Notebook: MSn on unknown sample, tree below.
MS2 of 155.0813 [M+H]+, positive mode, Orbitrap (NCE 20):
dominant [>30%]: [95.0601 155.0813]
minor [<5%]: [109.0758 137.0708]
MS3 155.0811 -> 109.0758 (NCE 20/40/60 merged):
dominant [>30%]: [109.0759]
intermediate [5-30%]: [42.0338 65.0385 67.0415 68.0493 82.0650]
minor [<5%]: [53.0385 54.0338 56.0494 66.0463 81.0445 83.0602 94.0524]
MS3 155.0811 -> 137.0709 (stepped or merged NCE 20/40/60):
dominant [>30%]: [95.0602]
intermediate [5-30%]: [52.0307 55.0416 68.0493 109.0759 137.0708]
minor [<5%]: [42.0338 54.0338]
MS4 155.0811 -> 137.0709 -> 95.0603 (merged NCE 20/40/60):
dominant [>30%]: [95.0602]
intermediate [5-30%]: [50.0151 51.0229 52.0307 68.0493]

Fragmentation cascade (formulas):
C7H11N2O2+ -(CH2O2)-> C6H9N2+
C7H11N2O2+ -(H2O)-> C7H9N2O+ -(C2H2O)-> C5H7N2+
{"formula": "C7H10N2O2", "smiles": "Cn1nccc1CCC(=O)O", "name": "3-(1-methyl-1H-pyrazol-5-yl)propanoic acid"}
